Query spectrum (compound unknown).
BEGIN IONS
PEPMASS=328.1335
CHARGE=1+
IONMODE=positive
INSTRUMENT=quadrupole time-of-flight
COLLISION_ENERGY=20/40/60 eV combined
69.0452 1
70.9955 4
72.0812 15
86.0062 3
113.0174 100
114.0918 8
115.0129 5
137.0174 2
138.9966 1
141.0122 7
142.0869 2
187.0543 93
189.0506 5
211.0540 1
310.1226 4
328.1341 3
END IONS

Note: [M+H]+ assumed; M = 328.1335 - 1.0073 = 327.1262 Da.
Candidate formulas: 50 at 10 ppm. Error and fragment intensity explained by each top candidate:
C11H22FN3O5S -0.6 ppm, 92%
C14H21N3O4S +2.9 ppm, 96%
C12H18FN7OS -4.7 ppm, 95%
C9H22ClN7O2S +5.5 ppm, 96%
C9H19F2N7O2S -8.2 ppm, 96%
Tie-break: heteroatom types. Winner C14H21N3O4S (+2.9 ppm, RDBE 6); runner-up C9H22ClN7O2S needs more element kinds.
Diagnostic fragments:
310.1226 C14H20N3O3S+, loss of water (H2O)
189.0506 C10H9N2S+, loss of C4H13NO4
187.0543 C7H11N2O2S+, loss of C7H11NO2
141.0122 C5H5N2OS+, loss of C9H17NO3
114.0918 C6H12NO+, loss of C8H10N2O3S
113.0174 C4H5N2S+, loss of C10H17NO4
72.0812 C4H10N+, loss of C10H12N2O4S; valine immonium
Structure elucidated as CC(C)C(NC(C)=O)C(=O)Nc1nc(CC(=O)OCC)cs1; its formula is C14H21N3O4S.
